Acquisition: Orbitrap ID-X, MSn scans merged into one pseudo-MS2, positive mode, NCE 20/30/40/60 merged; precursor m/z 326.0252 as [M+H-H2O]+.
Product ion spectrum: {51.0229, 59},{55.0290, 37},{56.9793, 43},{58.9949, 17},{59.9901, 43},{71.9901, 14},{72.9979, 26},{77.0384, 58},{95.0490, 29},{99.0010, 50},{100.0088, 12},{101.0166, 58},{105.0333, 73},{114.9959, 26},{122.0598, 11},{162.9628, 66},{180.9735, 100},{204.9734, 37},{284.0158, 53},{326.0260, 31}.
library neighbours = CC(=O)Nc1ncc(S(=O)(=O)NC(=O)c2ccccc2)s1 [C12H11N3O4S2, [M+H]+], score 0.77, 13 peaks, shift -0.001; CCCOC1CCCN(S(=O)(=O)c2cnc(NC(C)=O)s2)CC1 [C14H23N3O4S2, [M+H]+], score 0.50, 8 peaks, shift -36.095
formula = C17H11Cl2N3O
